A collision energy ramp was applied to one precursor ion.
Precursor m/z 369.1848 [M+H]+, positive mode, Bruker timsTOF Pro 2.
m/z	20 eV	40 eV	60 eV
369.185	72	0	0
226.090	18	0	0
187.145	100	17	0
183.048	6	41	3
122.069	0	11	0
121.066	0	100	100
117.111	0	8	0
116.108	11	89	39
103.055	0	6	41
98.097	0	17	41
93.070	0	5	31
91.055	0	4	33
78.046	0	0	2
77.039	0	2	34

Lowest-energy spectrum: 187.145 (C9H19N2O2+) on top. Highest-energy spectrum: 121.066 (C8H9O+) on top.
Interpreted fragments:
226.090 C11H16NO2S+; 187.145 C9H19N2O2+; 183.048 C9H11O2S+; 121.066 C8H9O+; 116.108 C6H14NO+; 103.055 C8H7+; 98.097 C6H12N+; 91.055 C7H7+
What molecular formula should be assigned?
C18H28N2O4S
Annotated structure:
CC1CN(C(=O)CN(C)C(C)c2ccc(S(C)(=O)=O)cc2)CC(C)O1
